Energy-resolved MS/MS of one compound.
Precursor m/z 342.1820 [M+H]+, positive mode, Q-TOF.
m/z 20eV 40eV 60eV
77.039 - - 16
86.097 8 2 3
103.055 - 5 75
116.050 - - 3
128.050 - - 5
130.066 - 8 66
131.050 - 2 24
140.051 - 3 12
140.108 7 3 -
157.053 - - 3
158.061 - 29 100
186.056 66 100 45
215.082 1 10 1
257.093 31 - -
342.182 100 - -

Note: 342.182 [C19H24N3O3+] is the top peak at low CE, replaced by 158.061 [C10H8NO+] once the energy is high.
fragments: 257.093 C14H13N2O3+; 186.056 C11H8NO2+; 158.061 C10H8NO+; 140.051 C10H6N+; 130.066 C9H8N+; 77.039 C6H5+
formula: C19H23N3O3
smiles: Cc1nc(-c2ccco2)ccc1C(=O)NCCC(=O)N1CCCCC1
name: 6-(furan-2-yl)-2-methyl-N-[3-oxo-3-(piperidin-1-yl)propyl]pyridine-3-carboxamide
